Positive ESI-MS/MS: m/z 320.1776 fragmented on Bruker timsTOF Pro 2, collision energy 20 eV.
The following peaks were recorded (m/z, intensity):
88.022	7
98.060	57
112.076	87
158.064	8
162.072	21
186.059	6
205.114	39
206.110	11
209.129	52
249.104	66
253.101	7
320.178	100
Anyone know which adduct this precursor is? [M+H]+
Fragment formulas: 249.104 C13H14FN2O2+, 112.076 C6H10NO+, 98.060 C5H8NO+
State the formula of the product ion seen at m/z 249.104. C13H14FN2O2+
Losses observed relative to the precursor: C4H9N (pyrrolidine) to 249.104
Formula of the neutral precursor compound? C17H22FN3O2
Does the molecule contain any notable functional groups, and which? amide; urea; benzene ring; piperidine; pyrrolidine; aryl fluoride
Please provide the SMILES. N1(C(=O)N2CCCC2)CCC(C(=O)Nc2ccc(F)cc2)CC1
Name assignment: N-(4-fluorophenyl)-1-(pyrrolidine-1-carbonyl)piperidine-4-carboxamide
